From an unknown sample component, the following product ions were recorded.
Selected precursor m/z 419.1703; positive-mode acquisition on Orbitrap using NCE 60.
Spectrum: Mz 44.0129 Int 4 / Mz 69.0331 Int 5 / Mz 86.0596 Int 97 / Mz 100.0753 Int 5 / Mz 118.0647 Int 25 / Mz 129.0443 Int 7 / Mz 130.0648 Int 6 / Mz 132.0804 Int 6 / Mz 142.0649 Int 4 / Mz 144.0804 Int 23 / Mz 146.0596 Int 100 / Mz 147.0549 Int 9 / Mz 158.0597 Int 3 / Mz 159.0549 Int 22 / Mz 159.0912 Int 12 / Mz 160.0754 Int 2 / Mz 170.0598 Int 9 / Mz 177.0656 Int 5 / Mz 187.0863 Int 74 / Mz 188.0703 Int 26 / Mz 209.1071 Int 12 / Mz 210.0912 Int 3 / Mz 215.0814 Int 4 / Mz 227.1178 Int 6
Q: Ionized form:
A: [M+H]+
Q: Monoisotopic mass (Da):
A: 418.1641
Q: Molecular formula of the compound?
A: C23H22N4O4
Q: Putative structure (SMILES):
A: O=C(CCCn1cnc2ccccc2c1=O)NC(Cc1c[nH]c2ccccc12)C(=O)O
